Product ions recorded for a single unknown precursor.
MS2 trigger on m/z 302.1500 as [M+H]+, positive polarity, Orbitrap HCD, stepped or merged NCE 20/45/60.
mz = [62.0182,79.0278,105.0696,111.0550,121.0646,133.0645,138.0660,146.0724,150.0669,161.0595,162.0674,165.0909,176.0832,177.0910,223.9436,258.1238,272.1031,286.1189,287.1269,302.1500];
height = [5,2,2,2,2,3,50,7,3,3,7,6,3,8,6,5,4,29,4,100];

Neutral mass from [M+H]+: 302.1500 - 1.0073 = 301.1427 Da.
Neutral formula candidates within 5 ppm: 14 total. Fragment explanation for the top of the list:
C16H19N3O3 +0.3 ppm, 91%
C11H20ClN7O +3.1 ppm, 91%
C10H20N7O2P +3.7 ppm, 91%
Result: C16H19N3O3 (+0.3 ppm, RDBE 9). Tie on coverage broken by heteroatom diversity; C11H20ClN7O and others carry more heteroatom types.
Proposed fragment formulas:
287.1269 C15H17N3O3+, loss of a methyl radical (CH3)
286.1189 C15H16N3O3+, loss of CH4
272.1031 C14H14N3O3+, loss of C2H6
258.1238 C14H16N3O2+, loss of C2H4O
177.0910 C11H13O2+, loss of C5H7N3O
165.0909 C10H13O2+, loss of C6H7N3O
162.0674 C10H10O2+, loss of C6H10N3O
150.0669 C7H8N3O+, loss of C9H12O2
138.0660 C6H8N3O+, loss of C10H12O2
Pieces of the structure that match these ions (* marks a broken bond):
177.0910 *CCc1cc(OC)c(OC)cc1C*
The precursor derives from 6,7-dimethoxy-2-(6-methoxypyrimidin-4-yl)-1,2,3,4-tetrahydroisoquinoline (C16H19N3O3), SMILES COc1cc(N2CCc3cc(OC)c(OC)cc3C2)ncn1.
